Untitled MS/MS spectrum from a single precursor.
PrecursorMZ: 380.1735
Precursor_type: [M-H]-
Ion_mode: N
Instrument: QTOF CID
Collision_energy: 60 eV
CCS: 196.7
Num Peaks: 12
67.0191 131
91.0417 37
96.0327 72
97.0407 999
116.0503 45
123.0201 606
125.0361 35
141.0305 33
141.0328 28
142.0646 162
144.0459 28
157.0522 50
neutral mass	381.1801
precursor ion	C20H22N5O3-
formula	C20H23N5O3
rdbe	12
smiles	C1OCCN(C(=O)c2[nH]nc(C)c2O)C1c1c(C)nn(-c2ccccc2)c1C
